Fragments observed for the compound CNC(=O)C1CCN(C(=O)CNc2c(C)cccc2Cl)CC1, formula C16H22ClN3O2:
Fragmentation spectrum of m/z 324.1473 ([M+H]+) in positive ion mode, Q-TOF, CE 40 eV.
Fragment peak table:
84.0812;38,91.0547;30,112.0763;274,143.1185;66,154.0423;999
